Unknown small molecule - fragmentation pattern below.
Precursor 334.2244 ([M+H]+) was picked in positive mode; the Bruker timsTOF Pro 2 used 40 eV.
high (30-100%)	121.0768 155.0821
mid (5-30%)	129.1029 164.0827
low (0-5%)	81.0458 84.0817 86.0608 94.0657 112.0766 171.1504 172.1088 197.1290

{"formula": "C17H27N5O2", "smiles": "CC1CC(N2CCOCC2)CN1C(=O)NC1CCCn2nccc21"}
